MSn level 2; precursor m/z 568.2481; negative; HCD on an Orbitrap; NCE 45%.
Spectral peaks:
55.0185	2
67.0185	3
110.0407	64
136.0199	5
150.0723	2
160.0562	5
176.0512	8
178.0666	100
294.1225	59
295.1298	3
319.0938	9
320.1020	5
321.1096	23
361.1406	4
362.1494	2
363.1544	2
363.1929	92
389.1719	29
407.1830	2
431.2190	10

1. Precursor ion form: [M-H]-
2. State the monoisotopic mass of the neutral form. 569.2551
3. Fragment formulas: 431.2190 C24H27N6O2-, 363.1929 C20H23N6O-, 321.1096 C16H13N6O2-, 176.0512 C10H7FNO-, 110.0407 C6H5FN-
4. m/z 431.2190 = C24H27N6O2-
5. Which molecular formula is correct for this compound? C31H32FN7O3
6. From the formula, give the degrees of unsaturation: 19
7. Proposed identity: CDK9-IN-8
8. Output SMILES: CN(C)C(=O)c1cc2cnc(Nc3ccc(NC(=O)C4(C(=O)Nc5ccc(F)cc5)CC4)cc3)nc2n1C1CCCC1
